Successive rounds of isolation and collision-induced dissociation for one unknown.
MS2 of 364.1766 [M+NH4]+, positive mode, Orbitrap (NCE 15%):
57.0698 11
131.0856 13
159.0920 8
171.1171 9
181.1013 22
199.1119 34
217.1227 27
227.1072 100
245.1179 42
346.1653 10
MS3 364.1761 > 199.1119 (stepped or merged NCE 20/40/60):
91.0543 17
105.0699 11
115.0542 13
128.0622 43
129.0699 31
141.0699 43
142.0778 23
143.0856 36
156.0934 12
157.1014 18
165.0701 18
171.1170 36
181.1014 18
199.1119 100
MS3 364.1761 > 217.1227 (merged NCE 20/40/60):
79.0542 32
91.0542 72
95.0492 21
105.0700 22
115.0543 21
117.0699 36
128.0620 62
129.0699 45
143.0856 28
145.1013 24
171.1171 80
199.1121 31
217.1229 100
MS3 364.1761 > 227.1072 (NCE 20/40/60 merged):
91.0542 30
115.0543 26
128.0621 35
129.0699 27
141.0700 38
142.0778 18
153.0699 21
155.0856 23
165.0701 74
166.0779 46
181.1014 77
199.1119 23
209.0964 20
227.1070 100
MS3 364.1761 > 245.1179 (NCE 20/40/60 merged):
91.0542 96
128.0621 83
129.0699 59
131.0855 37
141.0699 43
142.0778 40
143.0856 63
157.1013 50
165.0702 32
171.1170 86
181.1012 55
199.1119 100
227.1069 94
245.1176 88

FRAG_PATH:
C19H26NO6+ -(C5H11NO5)-> C14H15O+
C19H26NO6+ -(C5H9NO4)-> C14H17O2+
C19H26NO6+ -(C4H11NO4)-> C15H15O2+
C19H26NO6+ -(C4H9NO3)-> C15H17O3+
What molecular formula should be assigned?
C19H22O6
Biosynthetic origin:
Terpenoids; Sesquiterpenoids; Guaiane sesquiterpenoids
Structure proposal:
C=C(CO)C(=O)OC1CC(=C)C2CC(O)C(=C)C2C2OC(=O)C(=C)C12
Exam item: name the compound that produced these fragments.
Cynaropicrin
Source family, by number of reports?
Asteraceae
